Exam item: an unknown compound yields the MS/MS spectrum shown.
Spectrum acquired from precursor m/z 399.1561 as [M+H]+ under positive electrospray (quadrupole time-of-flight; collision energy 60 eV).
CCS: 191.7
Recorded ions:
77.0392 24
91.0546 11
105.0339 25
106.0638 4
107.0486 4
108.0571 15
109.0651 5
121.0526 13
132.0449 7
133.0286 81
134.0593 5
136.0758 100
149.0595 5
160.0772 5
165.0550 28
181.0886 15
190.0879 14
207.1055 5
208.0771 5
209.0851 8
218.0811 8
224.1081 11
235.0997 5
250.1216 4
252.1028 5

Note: [M+H]+ assumed; M = 399.1561 - 1.0073 = 398.1488 Da.
Elemental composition C21H22N2O6 (+2.6 ppm, RDBE 12), picked from 145 formulas within 10 ppm.
Annotated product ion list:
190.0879 C11H12NO2+, loss of C10H11NO4
165.0550 C9H9O3+, loss of C12H14N2O3
136.0758 C8H10NO+, loss of C13H13NO5
133.0286 C8H5O2+, loss of C13H18N2O4
121.0526 C7H7NO+, loss of C14H16NO5
108.0571 C7H8O+, loss of C14H15N2O5
105.0339 C7H5O+, loss of C14H18N2O5; benzoyl
91.0546 C7H7+, loss of C14H16N2O6; benzyl/tropylium
77.0392 C6H5+, loss of C15H18N2O6; phenyl
Bond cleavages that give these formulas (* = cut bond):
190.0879 *C1CC(=O)N(c2ccc(OC)cc2)C1
165.0550 *Cc1ccc(OC)c(C(=O)O)c1
121.0526 *N(*)c1ccc(OC)cc1
108.0571 *c1ccc(OC)cc1
Pretty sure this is COc1ccc(N2CC(C(=O)NCc3ccc(OC)c(C(=O)O)c3)CC2=O)cc1 - formula checks out as C21H22N2O6.
A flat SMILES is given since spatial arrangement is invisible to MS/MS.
